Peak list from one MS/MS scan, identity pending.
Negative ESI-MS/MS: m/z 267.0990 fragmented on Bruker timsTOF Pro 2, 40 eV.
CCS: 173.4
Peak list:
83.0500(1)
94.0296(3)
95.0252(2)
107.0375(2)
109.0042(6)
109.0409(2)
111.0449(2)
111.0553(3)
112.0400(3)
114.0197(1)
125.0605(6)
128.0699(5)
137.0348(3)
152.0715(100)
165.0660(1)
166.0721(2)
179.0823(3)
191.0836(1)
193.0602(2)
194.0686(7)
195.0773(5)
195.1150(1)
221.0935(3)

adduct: [M-H]-
neutral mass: 268.1059
fragments: 195.0773 C9H11N2O3-; 194.0686 C9H10N2O3-; 152.0715 C8H10NO2-; 109.0042 C4HN2O2-; 94.0296 C5H4NO-
formula: C12H16N2O5
smiles: CC(NC(=O)c1coc(C2CCOCC2)n1)C(=O)O
